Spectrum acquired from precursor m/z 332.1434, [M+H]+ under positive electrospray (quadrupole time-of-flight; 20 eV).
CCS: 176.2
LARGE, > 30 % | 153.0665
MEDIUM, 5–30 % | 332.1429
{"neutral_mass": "331.1354", "candidate_formulas": "C17H21N3O2S (+2.0 ppm), C12H16F3N7O (-2.2 ppm), C11H23F2N3O4S (-4.9 ppm), C13H21N3O7 (-5.5 ppm); 53 CHNOPSFCl formulas within 10 ppm", "formula": "C17H21N3O2S", "smiles": "COCCn1ccc(C(=O)N2CC(C)(C)Sc3ccccc32)n1"}
